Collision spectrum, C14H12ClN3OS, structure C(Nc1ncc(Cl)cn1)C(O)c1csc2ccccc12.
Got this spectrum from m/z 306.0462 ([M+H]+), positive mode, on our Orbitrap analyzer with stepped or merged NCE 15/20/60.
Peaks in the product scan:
288.0358;100 [C14H11ClN3S+] 259.0090;23 115.0542;17 224.0407;15 131.0007;11 159.0263;10 [C10H7S+] 147.0263;7 [C9H7S+] 130.0165;5 [C4H5ClN3+] 254.0483;5 202.0322;4 149.0419;4 [C9H9S+] 255.0562;3 184.0217;3 140.0011;3 [C5H3ClN3+] 134.0185;2 [C8H6S+]
